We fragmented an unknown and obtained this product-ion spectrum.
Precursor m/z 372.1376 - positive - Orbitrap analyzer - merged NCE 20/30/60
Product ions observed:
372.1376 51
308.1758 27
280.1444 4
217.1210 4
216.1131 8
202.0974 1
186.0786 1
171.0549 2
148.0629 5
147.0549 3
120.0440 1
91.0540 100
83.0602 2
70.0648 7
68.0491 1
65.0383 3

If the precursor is [M+H]+, then M = 372.1376 - 1.0073 = 371.1303 Da.
The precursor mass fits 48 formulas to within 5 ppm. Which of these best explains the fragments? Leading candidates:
C19H21N3O3S -0.1 ppm, 100%
C10H23FN7O3PS -0.4 ppm, 97%
C11H23ClFN7O2S -0.9 ppm, 96%
C13H22N7O2PS +2.7 ppm, 100%
C16H22FN3O4S -3.2 ppm, 100%
Tie-break: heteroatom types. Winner C19H21N3O3S (-0.1 ppm, RDBE 11); runner-up C13H22N7O2PS needs more element kinds.
How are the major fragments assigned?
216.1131 C12H14N3O+, loss of C7H8O2S
148.0629 C8H8N2O+, loss of C11H14NO2S
147.0549 C8H7N2O+, loss of C11H15NO2S
91.0540 C7H7+, loss of C12H15N3O3S; benzyl/tropylium
70.0648 C4H8N+, loss of C15H14N2O3S; pyrrolinium (proline/pyrrolidine immonium)
65.0383 C5H5+, loss of C14H17N3O3S
Note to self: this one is CN(C1CCN(c2nc3ccccc3o2)C1)S(=O)(=O)Cc1ccccc1, C19H21N3O3S.
